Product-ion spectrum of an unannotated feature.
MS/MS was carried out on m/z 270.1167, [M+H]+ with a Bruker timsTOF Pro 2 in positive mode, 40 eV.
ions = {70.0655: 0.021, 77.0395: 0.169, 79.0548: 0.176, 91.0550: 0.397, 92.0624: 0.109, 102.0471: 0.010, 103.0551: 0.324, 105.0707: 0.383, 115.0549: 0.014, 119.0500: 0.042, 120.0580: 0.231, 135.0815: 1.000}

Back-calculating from [M+H]+, 270.1167 - 1.0073 yields a neutral mass of 269.1094 Da.
10 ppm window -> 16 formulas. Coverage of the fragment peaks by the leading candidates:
C13H17ClFN3 -0.3 ppm, 100%
C8H14F3N5O2 -2.0 ppm, 100%
C13H19NO3S +3.2 ppm, 100%
The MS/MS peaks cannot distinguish C13H19NO3S from C13H17ClFN3. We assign C13H19NO3S (+3.2 ppm error, RDBE 5).
Here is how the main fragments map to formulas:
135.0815 C9H11O+, loss of C4H9NO2S
120.0580 C8H8O+, loss of C5H12NO2S
105.0707 C8H9+, loss of C5H11NO3S
103.0551 C8H7+, loss of C5H13NO3S
91.0550 C7H7+, loss of C6H13NO3S
Assign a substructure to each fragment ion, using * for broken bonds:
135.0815 *c1cc(OC)c(C)cc1C
105.0707 *c1cc(*)c(C)cc1C
103.0551 *c1cc(*)c(C)cc1C
Result: 1-(5-methoxy-2,4-dimethylbenzenesulfonyl)pyrrolidine | C13H19NO3S | COc1cc(S(=O)(=O)N2CCCC2)c(C)cc1C
